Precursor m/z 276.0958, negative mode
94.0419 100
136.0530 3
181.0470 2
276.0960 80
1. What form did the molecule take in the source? [M-H]-
2. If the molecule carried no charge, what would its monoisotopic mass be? 277.1027
3. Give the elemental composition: C14H13F2N3O
4. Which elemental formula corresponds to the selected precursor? C14H12F2N3O-
5. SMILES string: O=C(CCCc1ccc(F)c(F)c1)Nc1cnccn1
6. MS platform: Bruker timsTOF Pro 2
7. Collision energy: 20 eV
8. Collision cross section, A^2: 162.8
